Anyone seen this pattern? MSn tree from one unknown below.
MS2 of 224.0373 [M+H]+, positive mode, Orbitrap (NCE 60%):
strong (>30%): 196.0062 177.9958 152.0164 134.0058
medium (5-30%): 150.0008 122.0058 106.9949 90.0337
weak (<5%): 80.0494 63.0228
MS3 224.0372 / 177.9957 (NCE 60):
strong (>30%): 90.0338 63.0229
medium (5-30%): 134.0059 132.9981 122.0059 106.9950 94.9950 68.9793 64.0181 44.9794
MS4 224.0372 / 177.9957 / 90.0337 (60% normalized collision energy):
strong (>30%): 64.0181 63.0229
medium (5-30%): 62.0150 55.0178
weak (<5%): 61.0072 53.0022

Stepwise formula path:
C10H10NO3S+, minus C2H6O gives C8H4NO2S+
{"formula": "C10H9NO3S", "name": "4-Ethoxythieno[2,3-b]pyridine-2-carboxylic acid", "smiles": "CCOc1ccnc2sc(C(=O)O)cc12"}
